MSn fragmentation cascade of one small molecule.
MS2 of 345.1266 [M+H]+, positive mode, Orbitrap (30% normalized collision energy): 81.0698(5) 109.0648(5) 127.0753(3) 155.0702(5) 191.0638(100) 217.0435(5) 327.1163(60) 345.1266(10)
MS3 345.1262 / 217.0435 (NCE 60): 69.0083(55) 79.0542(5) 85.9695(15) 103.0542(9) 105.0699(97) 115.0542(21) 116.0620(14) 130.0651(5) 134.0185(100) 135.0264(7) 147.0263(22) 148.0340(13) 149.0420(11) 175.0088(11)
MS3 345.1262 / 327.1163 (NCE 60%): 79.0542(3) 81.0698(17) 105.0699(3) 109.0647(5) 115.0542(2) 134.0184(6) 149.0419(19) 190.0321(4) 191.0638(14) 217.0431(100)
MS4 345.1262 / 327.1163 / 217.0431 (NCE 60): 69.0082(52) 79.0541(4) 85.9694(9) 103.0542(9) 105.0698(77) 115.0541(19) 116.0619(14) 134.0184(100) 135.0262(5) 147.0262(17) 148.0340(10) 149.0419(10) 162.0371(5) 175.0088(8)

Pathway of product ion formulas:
C18H21N2O3S+, minus C7H12O2 gives C11H9N2OS+
C18H21N2O3S+, minus H2O gives C18H19N2O2S+, minus C7H10O gives C11H9N2OS+
Candidate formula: C18H20N2O3S
Enter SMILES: Cc1ccc(-c2csc(NC(=O)C3CCCCC3C(=O)O)n2)cc1
